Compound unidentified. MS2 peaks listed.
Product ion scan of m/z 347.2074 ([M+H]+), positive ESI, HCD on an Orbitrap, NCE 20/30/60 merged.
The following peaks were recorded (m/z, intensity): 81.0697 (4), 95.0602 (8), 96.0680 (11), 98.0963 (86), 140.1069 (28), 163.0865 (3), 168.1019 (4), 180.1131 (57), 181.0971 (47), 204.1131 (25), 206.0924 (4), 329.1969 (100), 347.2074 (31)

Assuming [M+H]+, what neutral mass results? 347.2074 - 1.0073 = 346.2001 Da.
My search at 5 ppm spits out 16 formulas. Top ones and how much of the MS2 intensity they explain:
C18H26N4O3 -1.1 ppm, 100%
C13H27ClN8O +1.4 ppm, 92%
C12H27N8O2P +1.9 ppm, 66%
C11H26N10OS -3.0 ppm, 79%
Fragment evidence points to C18H26N4O3; deviation -1.1 ppm, 8 rings plus double bonds.
Fragment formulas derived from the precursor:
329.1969 C18H25N4O2+, loss of water (H2O)
181.0971 C9H13N2O2+, loss of C9H14N2O
180.1131 C9H14N3O+, loss of C9H13NO2
140.1069 C8H14NO+, loss of C10H13N3O2
98.0963 C6H12N+, loss of C12H15N3O3
Candidate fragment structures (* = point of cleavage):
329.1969 *CCN(CC*)c1ccc(NC(=O)C2(NC(C)=O)CCCCC2)nc1
181.0971 *NC(=O)C1(NC(C)=O)CCCCC1
180.1131 *Nc1ccc(N2CCOCC2)cn1
140.1069 *C1(NC(C)=O)CCCCC1
Structure: C1CCCCC1(NC(C)=O)C(=O)Nc1ccc(N2CCOCC2)cn1 (C18H26N4O3).
